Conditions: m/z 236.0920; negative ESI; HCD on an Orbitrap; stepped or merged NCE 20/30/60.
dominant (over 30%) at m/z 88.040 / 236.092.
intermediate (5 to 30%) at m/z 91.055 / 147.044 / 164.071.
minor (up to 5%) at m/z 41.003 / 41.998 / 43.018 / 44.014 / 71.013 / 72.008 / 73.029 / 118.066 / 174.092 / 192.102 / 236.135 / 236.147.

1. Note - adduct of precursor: [M-H]-
2. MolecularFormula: C12H15NO4
3. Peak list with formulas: 147.044 C9H7O2-; 91.055 C7H7-; 88.040 C3H6NO2-
4. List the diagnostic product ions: 41.998 = cyanate
5. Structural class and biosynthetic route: Amino acids and Peptides > Small peptides
6. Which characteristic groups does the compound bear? carboxylic acid, amide, alcohol, benzene ring
7. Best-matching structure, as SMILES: CC(O)C(=O)NC(Cc1ccccc1)C(=O)O
8. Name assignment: N-lactoyl-phenylalanine
9. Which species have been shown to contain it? Mus musculus, Homo sapiens and 2 more
